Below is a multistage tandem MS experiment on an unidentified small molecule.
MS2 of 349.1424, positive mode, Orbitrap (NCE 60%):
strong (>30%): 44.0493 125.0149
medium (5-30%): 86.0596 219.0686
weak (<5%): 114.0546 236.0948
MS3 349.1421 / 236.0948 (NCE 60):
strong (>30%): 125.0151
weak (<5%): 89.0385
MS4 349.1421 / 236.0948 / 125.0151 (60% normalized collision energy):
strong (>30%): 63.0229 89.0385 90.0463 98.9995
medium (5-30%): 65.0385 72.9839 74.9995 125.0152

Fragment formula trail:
C17H22ClN4O2+, minus C5H7NO2 gives C12H15ClN3+, minus C5H9N3 gives C7H6Cl+
Adduct: [M+H]+
Formula: C17H21ClN4O2
Smiles: n1(Cc2ccc(Cl)cc2)cnc(CCNC(=O)CN(C)C(C)=O)c1
